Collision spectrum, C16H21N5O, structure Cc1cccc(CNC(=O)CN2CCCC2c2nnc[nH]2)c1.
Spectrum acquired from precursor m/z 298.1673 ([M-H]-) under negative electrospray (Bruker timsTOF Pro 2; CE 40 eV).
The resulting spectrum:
108.056 459 C5H6N3-
118.041 790 C6H4N3-
120.056 400 C6H6N3-
121.053 436 C5H5N4-
134.060 413 C8H8NO-
149.083 999 C7H9N4-
151.099 424 C7H11N4-
177.103 523 C10H13N2O-
